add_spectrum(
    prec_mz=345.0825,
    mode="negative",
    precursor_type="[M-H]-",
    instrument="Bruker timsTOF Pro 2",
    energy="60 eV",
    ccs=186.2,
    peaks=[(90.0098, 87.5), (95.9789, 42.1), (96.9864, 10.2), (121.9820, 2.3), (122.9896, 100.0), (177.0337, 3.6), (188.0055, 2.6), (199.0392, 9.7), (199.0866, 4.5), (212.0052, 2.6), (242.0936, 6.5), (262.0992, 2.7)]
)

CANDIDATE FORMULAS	C16H15FN4O2S (-0.6 ppm), C10H14F4N4O5 (-0.7 ppm), C17H16FN2O3P (+4.4 ppm), C16H24ClO2PS (-7.3 ppm); 100 CHNOPSFCl formulas within 10 ppm
FORMULA	C16H15FN4O2S
FRAGMENTS	199.0866 C12H11N2O-; 96.9864 C3HN2S-; 95.9789 C3N2S-
SMILES	CC(C)CC(=O)Nc1ccc(C(=O)Nc2ncc(C#N)s2)cc1F
NAME	N-(5-cyano-1,3-thiazol-2-yl)-3-fluoro-4-(3-methylbutanamido)benzamide
